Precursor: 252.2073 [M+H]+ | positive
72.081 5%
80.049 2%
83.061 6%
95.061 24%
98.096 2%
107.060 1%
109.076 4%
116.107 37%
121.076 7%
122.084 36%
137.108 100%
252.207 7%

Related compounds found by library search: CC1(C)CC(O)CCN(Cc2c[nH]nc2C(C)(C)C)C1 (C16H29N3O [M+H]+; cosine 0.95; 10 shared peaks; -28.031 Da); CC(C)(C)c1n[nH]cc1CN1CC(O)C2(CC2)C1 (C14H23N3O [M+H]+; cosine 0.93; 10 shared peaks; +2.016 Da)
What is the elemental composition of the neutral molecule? C14H25N3O
SMILES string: CC1CN(Cc2c[nH]nc2C(C)(C)C)CCCO1
Instrument: Bruker timsTOF Pro 2
Energy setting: stepped 20/40/60 eV
CCS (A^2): 158.7
